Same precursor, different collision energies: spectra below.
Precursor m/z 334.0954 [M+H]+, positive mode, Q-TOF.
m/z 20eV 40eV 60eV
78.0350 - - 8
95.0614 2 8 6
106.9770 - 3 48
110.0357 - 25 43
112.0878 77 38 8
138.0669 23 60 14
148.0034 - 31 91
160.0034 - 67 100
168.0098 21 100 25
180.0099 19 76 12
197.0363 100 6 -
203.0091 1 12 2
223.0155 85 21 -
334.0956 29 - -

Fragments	223.0155 C7H6F3N2OS+; 203.0091 C7H5F2N2OS+; 197.0363 C6H8F3N2S+; 180.0099 C6H5F3NS+; 168.0098 C5H5F3NS+; 138.0669 C6H8N3O+; 112.0878 C5H10N3+; 110.0357 C4H4N3O+
Formula	C12H14F3N5OS
Smiles	CCn1cc(NC(=O)NCCc2nc(C(F)(F)F)cs2)cn1
